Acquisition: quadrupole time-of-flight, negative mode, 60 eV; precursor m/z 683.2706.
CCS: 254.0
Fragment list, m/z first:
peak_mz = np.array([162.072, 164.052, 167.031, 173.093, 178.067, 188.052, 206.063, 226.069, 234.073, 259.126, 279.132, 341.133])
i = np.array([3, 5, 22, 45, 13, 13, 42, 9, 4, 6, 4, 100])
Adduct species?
[2M-H]-
Molecule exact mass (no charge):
342.1391
Q: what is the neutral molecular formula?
C16H20F2N2O4
Give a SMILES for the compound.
N1(C(=O)CCc2cc(F)ccc2F)CC(O)C(N(C)CC(=O)O)C1
